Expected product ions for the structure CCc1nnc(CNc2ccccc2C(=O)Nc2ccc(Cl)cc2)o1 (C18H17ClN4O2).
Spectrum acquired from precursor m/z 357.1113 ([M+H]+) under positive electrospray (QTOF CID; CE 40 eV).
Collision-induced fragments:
77.0392 2 C6H5+
104.0499 5 C7H6N+
117.0573 3 C8H7N+
118.0650 3 C8H8N+
119.0613 12 C7H7N2+
130.0292 3 C8H4NO+
131.0611 4 C8H7N2+
132.0448 85 C8H6NO+
146.0715 6 C8H8N3+
147.0556 11 C8H7N2O+
175.0867 3
202.0977 100 C11H12N3O+
